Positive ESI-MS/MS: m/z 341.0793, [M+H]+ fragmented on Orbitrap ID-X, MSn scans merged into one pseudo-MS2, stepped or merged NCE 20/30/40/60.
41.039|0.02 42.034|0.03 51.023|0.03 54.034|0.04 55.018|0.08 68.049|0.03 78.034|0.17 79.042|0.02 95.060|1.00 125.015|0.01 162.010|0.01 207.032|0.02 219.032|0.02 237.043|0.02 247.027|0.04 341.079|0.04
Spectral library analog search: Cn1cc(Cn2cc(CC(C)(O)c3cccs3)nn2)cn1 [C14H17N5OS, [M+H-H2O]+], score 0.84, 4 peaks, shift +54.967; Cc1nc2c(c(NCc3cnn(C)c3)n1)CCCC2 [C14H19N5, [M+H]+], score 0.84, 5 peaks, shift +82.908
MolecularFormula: C17H13ClN4O2
Formula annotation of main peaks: 247.027 C12H8ClN2O2+, 95.060 C5H7N2+, 78.034 C5H4N+, 42.034 C2H4N+
Structure, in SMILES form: O=C(Cn1cnc(-c2ccc(Cl)cc2)cc1=O)Nc1ccncc1
